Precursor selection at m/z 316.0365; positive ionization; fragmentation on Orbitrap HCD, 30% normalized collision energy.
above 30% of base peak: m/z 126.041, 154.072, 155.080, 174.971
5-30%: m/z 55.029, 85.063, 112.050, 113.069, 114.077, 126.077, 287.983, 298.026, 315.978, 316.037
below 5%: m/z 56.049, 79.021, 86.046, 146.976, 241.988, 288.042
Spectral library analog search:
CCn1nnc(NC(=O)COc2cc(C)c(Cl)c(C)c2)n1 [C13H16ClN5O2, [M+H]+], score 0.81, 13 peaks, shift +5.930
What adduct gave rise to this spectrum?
[M+H]+
Which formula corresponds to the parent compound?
C11H11Cl2N5O2
Which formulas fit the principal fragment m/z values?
174.971 C7H5Cl2O+; 155.080 C5H9N5O+; 154.072 C5H8N5O+
Top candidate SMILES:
CCn1nnc(NC(=O)COc2ccc(Cl)cc2Cl)n1
